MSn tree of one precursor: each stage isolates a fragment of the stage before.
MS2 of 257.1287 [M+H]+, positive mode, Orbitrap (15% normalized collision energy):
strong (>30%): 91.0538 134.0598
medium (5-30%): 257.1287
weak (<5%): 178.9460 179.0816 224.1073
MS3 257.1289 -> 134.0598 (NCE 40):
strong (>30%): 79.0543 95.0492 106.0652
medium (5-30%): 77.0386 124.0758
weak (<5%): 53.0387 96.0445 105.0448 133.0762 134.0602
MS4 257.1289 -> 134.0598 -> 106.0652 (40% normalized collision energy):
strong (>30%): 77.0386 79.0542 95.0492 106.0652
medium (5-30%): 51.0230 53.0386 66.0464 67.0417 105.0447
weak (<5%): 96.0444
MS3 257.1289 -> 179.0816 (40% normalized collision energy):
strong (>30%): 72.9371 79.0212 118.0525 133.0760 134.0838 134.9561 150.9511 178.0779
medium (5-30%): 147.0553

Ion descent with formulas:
C15H17N2O2+ -(C7H9NO)-> C8H8NO+ -(CO)-> C7H8N+
C15H17N2O2+ -(C6H6)-> C9H11N2O2+
- Best-fit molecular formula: C15H16N2O2
- Assign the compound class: Benzenoids > Benzene and substituted derivatives > Phenylmethylamines
- Which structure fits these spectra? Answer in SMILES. Cc1ccc(C(=O)NO)cc1NCc1ccccc1
- What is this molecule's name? TH34
